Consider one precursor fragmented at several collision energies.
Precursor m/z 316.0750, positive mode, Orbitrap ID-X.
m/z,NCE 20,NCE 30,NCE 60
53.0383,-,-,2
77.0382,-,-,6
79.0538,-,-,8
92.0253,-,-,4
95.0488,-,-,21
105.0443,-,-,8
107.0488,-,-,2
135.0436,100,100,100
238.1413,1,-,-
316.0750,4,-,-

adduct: [M+H]+
fragments: 135.0436 C8H7O2+; 95.0488 C6H7O+
formula: C15H13N3O3S
smiles: COc1ccccc1C(=O)Nc1nnc(Cc2cccs2)o1
